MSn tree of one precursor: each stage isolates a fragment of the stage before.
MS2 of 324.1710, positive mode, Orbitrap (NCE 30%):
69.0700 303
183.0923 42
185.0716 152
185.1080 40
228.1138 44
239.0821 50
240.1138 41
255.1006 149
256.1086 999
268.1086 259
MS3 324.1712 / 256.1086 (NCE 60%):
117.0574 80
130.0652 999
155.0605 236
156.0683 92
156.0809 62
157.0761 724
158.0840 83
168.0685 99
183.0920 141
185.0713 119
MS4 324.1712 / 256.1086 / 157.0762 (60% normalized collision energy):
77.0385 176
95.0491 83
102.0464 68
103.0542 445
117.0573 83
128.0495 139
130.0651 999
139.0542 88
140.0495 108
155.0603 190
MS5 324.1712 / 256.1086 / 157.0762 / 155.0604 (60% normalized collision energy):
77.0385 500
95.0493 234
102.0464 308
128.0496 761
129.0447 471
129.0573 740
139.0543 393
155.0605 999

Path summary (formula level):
C19H22N3O2+, minus C5H8 gives C14H14N3O2+, minus C4H5NO2 gives C10H9N2+, minus H2 gives C10H7N2+
1. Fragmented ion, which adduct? [M+H]+
2. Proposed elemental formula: C19H21N3O2
3. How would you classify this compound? Organic acids and derivatives > Carboxylic acids and derivatives > Amino acids, peptides, and analogues
4. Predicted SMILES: C=CC(C)(C)c1[nH]c2ccccc2c1C=C1NC(=O)C(C)NC1=O
5. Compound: neoechinulin A
